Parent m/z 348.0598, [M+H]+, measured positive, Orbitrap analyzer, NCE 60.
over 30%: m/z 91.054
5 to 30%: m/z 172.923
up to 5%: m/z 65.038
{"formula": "C17H18BrNO2", "smiles": "O=C(c1ccc(Br)o1)N(Cc1ccccc1)CC1CCC1"}
